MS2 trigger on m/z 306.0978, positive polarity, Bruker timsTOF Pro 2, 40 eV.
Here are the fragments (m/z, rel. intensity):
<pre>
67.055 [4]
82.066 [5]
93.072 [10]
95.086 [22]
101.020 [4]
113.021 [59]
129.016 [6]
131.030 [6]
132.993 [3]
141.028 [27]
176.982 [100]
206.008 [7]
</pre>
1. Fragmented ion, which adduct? [M+H]+
2. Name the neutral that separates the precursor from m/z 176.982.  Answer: C7H15NO
3. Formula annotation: C13H17F2NO3S
4. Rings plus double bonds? 5
5. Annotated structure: CC1CC(CNS(=O)(=O)c2cc(F)ccc2F)CCO1
